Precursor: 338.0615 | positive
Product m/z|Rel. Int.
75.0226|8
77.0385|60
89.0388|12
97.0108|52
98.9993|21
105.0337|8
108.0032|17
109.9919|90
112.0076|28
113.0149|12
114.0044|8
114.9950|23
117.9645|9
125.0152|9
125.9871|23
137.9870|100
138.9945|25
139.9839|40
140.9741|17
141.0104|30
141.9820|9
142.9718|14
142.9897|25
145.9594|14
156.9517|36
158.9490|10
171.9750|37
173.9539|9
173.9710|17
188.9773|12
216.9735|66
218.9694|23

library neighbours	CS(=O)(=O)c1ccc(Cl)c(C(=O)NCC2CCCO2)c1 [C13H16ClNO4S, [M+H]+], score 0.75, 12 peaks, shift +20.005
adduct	[M+H]+
neutral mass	337.0539
formula	C16H16ClNO3S
fragments	216.9735 C8H6ClO3S+, 171.9750 C7H5ClOS+, 156.9517 C6H2ClOS+, 137.9870 C7H3ClO+, 77.0385 C6H5+
groups	amide, sulfone, benzene ring, aryl chloride
smiles	CCc1cccc(NC(=O)c2ccc(Cl)c(S(C)(=O)=O)c2)c1
instrument	Bruker timsTOF Pro 2
collision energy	60 eV
ccs	183.5
